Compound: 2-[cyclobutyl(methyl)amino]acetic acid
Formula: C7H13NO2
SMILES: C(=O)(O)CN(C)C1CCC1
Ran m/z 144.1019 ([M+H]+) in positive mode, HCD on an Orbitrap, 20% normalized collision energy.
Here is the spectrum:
44.0493 127 C2H6N+ | 55.0540 999 C4H7+ | 74.0597 96 C3H8NO+ | 90.0546 410 C3H8NO2+ | 98.0960 87 C6H12N+ | 102.0546 511 C4H8NO2+ |
144.1015 592 C7H14NO2+
